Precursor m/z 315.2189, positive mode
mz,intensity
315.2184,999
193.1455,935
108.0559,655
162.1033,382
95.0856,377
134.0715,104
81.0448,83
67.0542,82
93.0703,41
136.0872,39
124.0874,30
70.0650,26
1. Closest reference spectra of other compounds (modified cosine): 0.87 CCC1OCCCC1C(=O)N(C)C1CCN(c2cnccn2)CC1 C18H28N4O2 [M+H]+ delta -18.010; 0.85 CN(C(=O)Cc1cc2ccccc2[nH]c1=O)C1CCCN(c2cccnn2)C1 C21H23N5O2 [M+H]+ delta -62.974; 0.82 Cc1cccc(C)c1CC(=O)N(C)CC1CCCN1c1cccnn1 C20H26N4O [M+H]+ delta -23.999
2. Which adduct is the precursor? [M+H]+
3. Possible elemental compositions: C8H27FN10S (-2.8 ppm), C18H26N4O (+3.1 ppm), C8H24F2N10O (+4.3 ppm); 13 CHNOPSFCl formulas within 10 ppm
4. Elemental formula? C18H26N4O
5. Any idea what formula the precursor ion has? C18H27N4O+
6. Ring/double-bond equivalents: 8
7. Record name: (1R,6R)-N,6-dimethyl-N-[1-(pyridazin-3-yl)piperidin-4-yl]cyclohex-3-ene-1-carboxamide
8. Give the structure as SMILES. C1(C(=O)N(C)C2CCN(c3cccnn3)CC2)CC=CCC1C
9. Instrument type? Bruker timsTOF Pro 2
10. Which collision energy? 20/40/60 eV combined
11. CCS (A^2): 176.4
